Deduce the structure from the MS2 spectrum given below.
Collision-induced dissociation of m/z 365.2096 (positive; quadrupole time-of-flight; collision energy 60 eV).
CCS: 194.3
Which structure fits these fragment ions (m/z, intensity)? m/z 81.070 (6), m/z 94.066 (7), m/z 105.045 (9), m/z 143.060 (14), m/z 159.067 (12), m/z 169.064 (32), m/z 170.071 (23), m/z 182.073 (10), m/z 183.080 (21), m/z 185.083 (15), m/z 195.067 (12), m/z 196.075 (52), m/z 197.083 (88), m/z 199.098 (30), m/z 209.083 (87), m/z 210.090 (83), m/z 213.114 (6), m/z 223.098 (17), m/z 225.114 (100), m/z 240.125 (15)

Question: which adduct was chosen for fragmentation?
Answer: [M+H]+
Question: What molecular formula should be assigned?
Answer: C20H24N6O
Question: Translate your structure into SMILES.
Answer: O=C(NC1CC=CCC1)N1CCC(c2nccc(-c3cncnc3)n2)CC1
